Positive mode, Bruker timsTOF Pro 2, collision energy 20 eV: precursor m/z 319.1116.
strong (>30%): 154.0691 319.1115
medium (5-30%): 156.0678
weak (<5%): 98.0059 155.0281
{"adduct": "[M+H]+", "formula": "C16H18N2O3S", "rdbe": "9", "groups": "lactam, benzene ring, thiazole", "smiles": "CC(C)(C)c1nc(COc2cccc3c2NC(=O)CO3)cs1"}
